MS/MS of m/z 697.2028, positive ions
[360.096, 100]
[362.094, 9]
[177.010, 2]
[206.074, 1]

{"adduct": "[2M+Na]+", "neutral_mass": "337.1060", "formula": "C16H17F2N3OS", "smiles": "Cc1cnc(CNC(=O)N(Cc2ccc(F)cc2F)C2CC2)s1", "name": "1-cyclopropyl-1-[(2,4-difluorophenyl)methyl]-3-[(5-methyl-1,3-thiazol-2-yl)methyl]urea", "instrument": "Bruker timsTOF Pro 2", "collision_energy": "40 eV", "ccs": "249.9"}
